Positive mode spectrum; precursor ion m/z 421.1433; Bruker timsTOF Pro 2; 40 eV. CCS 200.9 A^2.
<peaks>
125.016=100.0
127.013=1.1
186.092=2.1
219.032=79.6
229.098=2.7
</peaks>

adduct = [M+H]+
formula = C23H21ClN4O2
fragments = 219.032 C11H8ClN2O+, 125.016 C7H6Cl+
smiles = O=C(c1cnn(Cc2ccccc2Cl)c1)N1CCC(c2nc3ccccc3o2)CC1
